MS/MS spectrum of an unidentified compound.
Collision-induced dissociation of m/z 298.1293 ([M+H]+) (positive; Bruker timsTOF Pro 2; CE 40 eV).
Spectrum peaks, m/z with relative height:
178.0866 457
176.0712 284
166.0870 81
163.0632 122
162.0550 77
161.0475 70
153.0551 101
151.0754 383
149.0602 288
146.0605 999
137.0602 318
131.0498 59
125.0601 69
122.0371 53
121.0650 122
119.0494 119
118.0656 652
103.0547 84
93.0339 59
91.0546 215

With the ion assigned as [M+H]+, the free molecule has mass 298.1293 - 1.0073 = 297.1220.
Elemental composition C14H19NO6 (+2.6 ppm, RDBE 6), picked from 23 formulas within 10 ppm.
Formulas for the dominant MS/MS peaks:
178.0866 C10H12NO2+, loss of C4H8O4
176.0712 C10H10NO2+, loss of C4H10O4
151.0754 C9H11O2+, loss of C5H9NO4
149.0602 C9H9O2+, loss of C5H11NO4
146.0605 C9H8NO+, loss of C5H12O5
137.0602 C8H9O2+, loss of C6H11NO4
118.0656 C8H8N+, loss of C6H12O6
Structural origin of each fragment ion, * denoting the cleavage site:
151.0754 *C(*)Cc1ccc(O)c(OC)c1
149.0602 *C(*)Cc1ccc(O)c(OC)c1
137.0602 *Cc1ccc(O)c(OC)c1
Annotation: CCOCC(=O)NC(Cc1ccc(O)c(OC)c1)C(=O)O, C14H19NO6
